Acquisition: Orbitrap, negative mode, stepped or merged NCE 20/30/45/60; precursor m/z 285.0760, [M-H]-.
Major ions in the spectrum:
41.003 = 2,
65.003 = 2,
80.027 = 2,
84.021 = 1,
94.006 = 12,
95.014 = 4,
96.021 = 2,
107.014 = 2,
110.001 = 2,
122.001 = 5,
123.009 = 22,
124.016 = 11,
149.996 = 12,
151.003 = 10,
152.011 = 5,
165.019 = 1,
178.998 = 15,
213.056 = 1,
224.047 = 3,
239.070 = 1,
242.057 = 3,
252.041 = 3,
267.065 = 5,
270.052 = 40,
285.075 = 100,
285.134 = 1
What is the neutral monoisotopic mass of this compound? 286.0841
Propose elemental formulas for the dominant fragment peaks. 270.052 C15H10O5-, 178.998 C8H3O5-, 123.009 C6H3O3-
Losses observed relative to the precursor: CH3 (a methyl radical) to 270.052
Q: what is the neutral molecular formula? C16H14O5
RDB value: 10
Superclass/class: Phenylpropanoids and polyketides > Flavonoids > O-methylated flavonoids
Which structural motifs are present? ketone, phenol, alcohol, methoxy, benzene ring
Q: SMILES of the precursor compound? COc1cc2c(cc1O)OC(c1ccccc1)C(O)C2=O
So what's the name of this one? 7-Hydroxy-6-methoxydihydroflavonol
